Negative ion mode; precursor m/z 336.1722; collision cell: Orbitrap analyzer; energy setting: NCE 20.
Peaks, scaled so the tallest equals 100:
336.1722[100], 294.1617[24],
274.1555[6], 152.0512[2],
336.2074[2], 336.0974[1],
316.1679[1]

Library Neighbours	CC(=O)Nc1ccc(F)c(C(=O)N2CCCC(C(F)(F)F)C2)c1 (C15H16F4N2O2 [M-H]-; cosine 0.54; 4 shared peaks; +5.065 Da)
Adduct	[M-H]-
Formula	C17H24FN3O3
Fragments	294.1617 C15H21FN3O2-, 274.1555 C15H20N3O2-
Neutral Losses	C2H2O (ketene) to 294.1617
Groups	amide, alcohol, tertiary amine, benzene ring, piperazine, aryl fluoride
Smiles	CCC(CO)N1CCN(C(=O)c2cc(NC(C)=O)ccc2F)CC1
